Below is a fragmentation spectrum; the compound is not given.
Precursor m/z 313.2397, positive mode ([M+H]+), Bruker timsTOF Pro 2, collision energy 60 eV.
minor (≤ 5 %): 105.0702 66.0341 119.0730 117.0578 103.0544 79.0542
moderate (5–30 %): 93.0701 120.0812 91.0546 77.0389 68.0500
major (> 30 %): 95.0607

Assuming [M+H]+, what neutral mass results? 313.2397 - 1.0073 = 312.2324 Da.
10 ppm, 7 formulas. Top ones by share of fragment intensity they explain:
C16H29FN4O -0.4 ppm, 99%
C18H33ClN2 -2.6 ppm, 74%
C19H28N4 +3.3 ppm, 100%
C16H32N4S -7.5 ppm, 97%
C18H32O4 +7.6 ppm, 9%
Candidate C19H28N4 preferred (+3.3 ppm, RDBE 8); candidates such as C16H29FN4O achieve the same coverage only with more heteroatom kinds.
Can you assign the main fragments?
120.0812 C8H10N+, loss of C11H19N3
105.0702 C8H9+, loss of C11H20N4
95.0607 C5H7N2+, loss of C14H22N2
93.0701 C7H9+, loss of C12H20N4
91.0546 C7H7+, loss of C12H22N4; benzyl/tropylium
77.0389 C6H5+, loss of C13H24N4; phenyl
68.0500 C4H6N+, loss of C15H23N3
Fragment-to-structure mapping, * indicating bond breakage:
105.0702 *Cc1ccc(C*)cc1
95.0607 *Cc1c[nH]nc1C
77.0389 *c1ccc(*)cc1
What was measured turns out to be Cc1n[nH]cc1CNCc1ccc(CN2CCC(C)CC2)cc1, i.e. C19H28N4.
